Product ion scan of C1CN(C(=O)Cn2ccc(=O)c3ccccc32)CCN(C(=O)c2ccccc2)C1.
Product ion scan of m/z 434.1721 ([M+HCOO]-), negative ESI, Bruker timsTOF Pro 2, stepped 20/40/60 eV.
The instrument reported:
388.1665 (999, C23H22N3O3-), 262.0876 (76), 203.1180 (83, C12H15N2O-), 184.0408 (484, C11H6NO2-), 158.0597 (39, C10H8NO-), 144.0454 (42, C9H6NO-), 120.0447 (51, C7H6NO-)
CCS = 206.3
